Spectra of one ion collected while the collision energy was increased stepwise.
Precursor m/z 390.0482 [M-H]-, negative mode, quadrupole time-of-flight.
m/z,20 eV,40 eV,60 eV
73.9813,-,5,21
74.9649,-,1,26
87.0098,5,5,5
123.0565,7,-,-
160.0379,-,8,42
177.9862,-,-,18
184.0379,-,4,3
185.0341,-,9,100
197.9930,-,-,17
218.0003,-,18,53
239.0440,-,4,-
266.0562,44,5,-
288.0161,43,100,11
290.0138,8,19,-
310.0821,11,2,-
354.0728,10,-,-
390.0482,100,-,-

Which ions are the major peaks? 310.0821 C14H11F3N3O2-, 288.0161 C11H6ClF3N3O-
Anyone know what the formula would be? C15H13ClF3N3O4
Propose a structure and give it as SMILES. c1(-n2ncc(NCC(C)(O)C(=O)O)c(Cl)c2=O)cccc(C(F)(F)F)c1
